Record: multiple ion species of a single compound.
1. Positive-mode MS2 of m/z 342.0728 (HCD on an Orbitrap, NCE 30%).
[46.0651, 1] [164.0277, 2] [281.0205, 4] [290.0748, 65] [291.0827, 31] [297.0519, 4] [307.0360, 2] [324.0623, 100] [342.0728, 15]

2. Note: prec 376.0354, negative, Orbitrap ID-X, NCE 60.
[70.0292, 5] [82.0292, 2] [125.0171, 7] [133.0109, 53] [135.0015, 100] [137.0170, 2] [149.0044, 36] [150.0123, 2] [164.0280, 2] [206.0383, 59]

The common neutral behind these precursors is 341.0655 from 342.0728 as [M+H]+; 341.0660 from 376.0354 as [M+Cl]-.
Question: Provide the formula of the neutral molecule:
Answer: C17H15N3OS2
Question: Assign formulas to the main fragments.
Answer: from the [M+Cl]- precursor, 70.0292 C3H4NO-
Question: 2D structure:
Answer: CC(O)(CNc1nc2cnccc2s1)c1cc2ccccc2s1
